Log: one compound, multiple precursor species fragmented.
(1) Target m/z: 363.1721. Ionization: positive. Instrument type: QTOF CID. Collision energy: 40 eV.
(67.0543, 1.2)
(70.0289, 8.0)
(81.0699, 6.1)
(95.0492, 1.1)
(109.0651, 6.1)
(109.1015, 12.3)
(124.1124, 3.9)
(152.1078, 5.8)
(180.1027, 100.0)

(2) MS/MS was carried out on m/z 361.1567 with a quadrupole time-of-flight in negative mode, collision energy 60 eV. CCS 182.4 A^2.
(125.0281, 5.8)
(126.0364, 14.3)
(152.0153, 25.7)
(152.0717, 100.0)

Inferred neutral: 362.1648 from 363.1721 as [M+H]+, 362.1640 from 361.1567 as [M-H]-
Chemical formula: C19H23FN2O4. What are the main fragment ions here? from the [M+H]+ precursor, 124.1124 C8H14N+; 109.0651 C7H9O+; 81.0699 C6H9+; 70.0289 C3H4NO+. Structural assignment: CCOc1cc(F)ccc1NC(=O)C(C)N1C(=O)C2CCCCC2C1=O.
